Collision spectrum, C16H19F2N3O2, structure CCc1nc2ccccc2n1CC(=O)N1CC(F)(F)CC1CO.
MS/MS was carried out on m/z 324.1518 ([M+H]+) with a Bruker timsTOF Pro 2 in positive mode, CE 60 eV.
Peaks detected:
<mz_values>80.0501 100.0561 120.0623 131.0608 132.0683 145.0762 147.0920 159.0921</mz_values>
<intensity_values>14 10 9 15 14 15 9 100</intensity_values>
<label>"" "C5H7FN+" "C5H8F2N+" "C8H7N2+" "C8H8N2+" "C9H9N2+" "C9H11N2+" "C10H11N2+"</label>
Ion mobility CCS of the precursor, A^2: 173.6
